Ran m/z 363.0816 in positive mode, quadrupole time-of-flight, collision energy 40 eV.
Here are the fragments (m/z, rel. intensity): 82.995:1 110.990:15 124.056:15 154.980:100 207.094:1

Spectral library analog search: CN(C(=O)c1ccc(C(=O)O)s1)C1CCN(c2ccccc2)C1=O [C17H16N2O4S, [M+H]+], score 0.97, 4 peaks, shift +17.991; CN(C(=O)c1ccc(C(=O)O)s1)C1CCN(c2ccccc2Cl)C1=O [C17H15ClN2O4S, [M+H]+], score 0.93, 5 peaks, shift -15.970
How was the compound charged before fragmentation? [M+H]+
Candidate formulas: C13H18ClF3O6 (-0.2 ppm), C17H15FN2O4S (+1.8 ppm), C22H12F2O3 (-3.1 ppm); 143 CHNOPSFCl formulas within 10 ppm
What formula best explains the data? C17H15FN2O4S
Structure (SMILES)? CN(C(=O)c1ccc(C(=O)O)s1)C1CCN(c2ccccc2F)C1=O
